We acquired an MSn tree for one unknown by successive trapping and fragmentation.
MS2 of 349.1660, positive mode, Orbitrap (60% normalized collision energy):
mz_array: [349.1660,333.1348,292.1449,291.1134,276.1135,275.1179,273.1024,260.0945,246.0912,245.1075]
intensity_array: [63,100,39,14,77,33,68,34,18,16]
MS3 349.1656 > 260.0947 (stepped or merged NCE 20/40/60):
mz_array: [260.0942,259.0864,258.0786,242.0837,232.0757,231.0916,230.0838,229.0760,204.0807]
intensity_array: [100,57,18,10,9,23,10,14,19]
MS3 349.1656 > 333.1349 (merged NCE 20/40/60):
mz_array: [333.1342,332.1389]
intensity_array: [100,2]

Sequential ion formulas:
C20H21N4O2+ -(C3H9N2O)-> C17H12N2O+
C20H21N4O2+ -(CH4)-> C19H17N4O2+
1. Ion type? [M+H]+
2. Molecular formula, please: C20H20N4O2
3. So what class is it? Organoheterocyclic compounds > Pyridines and derivatives > Bipyridines and oligopyridines
4. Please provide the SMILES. c1(-c2ccc(C(=O)NC)nc2)cnc(N)c(-c2ccc(O)cc2)c1CC
